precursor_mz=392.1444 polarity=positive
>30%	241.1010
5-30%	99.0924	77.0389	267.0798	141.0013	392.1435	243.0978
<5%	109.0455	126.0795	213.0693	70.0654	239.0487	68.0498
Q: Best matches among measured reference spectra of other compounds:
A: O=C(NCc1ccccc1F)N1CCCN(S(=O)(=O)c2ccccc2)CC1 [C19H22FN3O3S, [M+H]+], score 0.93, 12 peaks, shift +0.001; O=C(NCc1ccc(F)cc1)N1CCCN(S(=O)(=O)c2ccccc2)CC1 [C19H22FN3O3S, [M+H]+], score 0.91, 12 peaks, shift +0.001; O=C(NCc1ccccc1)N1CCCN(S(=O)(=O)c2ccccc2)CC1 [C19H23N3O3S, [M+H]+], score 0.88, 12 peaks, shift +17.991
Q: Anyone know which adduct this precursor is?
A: [M+H]+
Q: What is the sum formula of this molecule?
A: C19H22FN3O3S
Q: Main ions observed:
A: 267.0798 C12H15N2O3S+, 99.0924 C5H11N2+, 77.0389 C6H5+
Q: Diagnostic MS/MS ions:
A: 109.0455 = fluorobenzyl; 77.0389 = phenyl
Q: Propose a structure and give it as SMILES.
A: O=C(NCc1cccc(F)c1)N1CCCN(S(=O)(=O)c2ccccc2)CC1
Q: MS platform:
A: Bruker timsTOF Pro 2
Q: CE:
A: stepped 20/40/60 eV
Q: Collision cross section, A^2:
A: 186.4
